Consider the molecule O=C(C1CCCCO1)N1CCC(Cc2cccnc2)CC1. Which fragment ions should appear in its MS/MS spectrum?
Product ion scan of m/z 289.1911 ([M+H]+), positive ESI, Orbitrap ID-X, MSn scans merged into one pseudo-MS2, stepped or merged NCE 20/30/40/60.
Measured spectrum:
177.1386 (100, C11H17N2+), 85.0646 (55, C5H9O+), 289.1911 (50, C17H25N2O2+), 134.0964 (44, C9H12N+), 93.0572 (17, C6H7N+), 67.0540 (16, C5H7+), 57.0697 (13, C4H9+), 82.0650 (11, C5H8N+), 106.0650 (10, C7H8N+), 79.0541 (8, C6H7+), 43.0177 (6, C2H3O+), 96.0807 (6, C6H10N+), 92.0493 (5, C6H6N+), 95.0491 (5, C6H7O+), 84.0807 (5, C5H10N+), 160.1120 (4, C11H14N+), 80.0494 (4, C5H6N+), 56.0494 (4, C3H6N+), 148.1120 (3, C10H14N+), 94.0650 (3, C6H8N+)
